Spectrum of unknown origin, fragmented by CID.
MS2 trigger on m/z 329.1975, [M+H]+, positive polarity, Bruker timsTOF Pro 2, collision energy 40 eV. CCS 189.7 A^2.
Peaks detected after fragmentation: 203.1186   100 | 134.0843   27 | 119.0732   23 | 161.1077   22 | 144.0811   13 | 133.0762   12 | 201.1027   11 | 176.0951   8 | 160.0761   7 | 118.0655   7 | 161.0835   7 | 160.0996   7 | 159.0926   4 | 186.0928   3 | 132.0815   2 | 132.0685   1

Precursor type [M+H]+; M(neutral) = 329.1975 - 1.0073 = 328.1902 Da.
How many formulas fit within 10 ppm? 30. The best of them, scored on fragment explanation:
C10H26ClFN8O 0.0 ppm, 67%
C9H26FN8O2P +0.6 ppm, 91%
C18H24N4O2 +0.9 ppm, 99%
C13H25ClN8 +3.5 ppm, 91%
C11H21FN10O +5.6 ppm, 99%
Candidate C18H24N4O2 preferred (+0.9 ppm, RDBE 9); candidates such as C11H21FN10O achieve the same coverage only with more heteroatom kinds.
Candidate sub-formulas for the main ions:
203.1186 C12H15N2O+, loss of C6H10N2O
201.1027 C12H13N2O+, loss of C6H12N2O
161.1077 C10H13N2+, loss of C8H12N2O2
144.0811 C10H10N+, loss of C8H15N3O2
134.0843 C8H10N2+, loss of C10H15N2O2
133.0762 C8H9N2+, loss of C10H16N2O2
119.0732 C8H9N+, loss of C10H16N3O2
Explained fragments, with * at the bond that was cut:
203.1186 *C(C)Nc1ccc2c(c1)CCN2C(C)=O
201.1027 *C(C)Nc1ccc2c(c1)CCN2C(C)=O
161.1077 *C(C)Nc1ccc2c(c1)CCN2*
134.0843 *Nc1ccc2c(c1)CCN2*
Which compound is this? 1-(5-{[1-(3-butyl-1,2,4-oxadiazol-5-yl)ethyl]amino}-2,3-dihydro-1H-indol-1-yl)ethan-1-one, C18H24N4O2, SMILES CCCCc1noc(C(C)Nc2ccc3c(c2)CCN3C(C)=O)n1.
